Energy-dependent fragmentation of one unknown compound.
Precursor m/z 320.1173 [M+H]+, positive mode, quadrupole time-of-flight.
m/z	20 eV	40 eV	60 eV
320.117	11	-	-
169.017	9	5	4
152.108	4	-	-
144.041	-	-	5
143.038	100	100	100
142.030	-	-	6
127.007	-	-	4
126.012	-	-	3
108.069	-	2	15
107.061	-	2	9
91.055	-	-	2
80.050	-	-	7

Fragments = 143.038 C6H8ClN2+, 108.069 C6H8N2+
Formula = C16H18ClN3O2
Smiles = Cc1nccc(NC(=O)NC(CO)Cc2ccccc2)c1Cl
